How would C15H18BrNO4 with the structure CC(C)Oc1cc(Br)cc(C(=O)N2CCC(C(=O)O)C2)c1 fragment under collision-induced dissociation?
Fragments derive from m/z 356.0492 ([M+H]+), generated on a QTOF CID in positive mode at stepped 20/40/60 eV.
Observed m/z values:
- major (>30%): 170.945; 198.940; 240.987; 356.050
- moderate (5-30%): 142.950
- minor (<5%): 98.061; 116.934; 338.039
CCS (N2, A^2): 179.5
